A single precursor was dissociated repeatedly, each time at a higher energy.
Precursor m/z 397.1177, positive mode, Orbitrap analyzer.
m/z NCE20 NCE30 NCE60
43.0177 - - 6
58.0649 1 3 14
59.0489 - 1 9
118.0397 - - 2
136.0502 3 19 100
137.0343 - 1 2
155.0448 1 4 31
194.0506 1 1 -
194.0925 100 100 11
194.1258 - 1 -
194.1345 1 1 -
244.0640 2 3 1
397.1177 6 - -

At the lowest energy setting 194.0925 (C9H12N3O2+) is the base peak; at the highest, 136.0502 (C6H6N3O+) is.
Q: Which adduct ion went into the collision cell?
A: [M+H]+
Q: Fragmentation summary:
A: 194.0925 C9H12N3O2+; 136.0502 C6H6N3O+; 58.0649 C3H8N+
Q: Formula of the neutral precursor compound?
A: C19H17ClN6O2
Q: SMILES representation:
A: CC(=O)c1cc(C(=O)NC(C)Cn2ccc(-c3ccc(C#N)c(Cl)c3)n2)[nH]n1
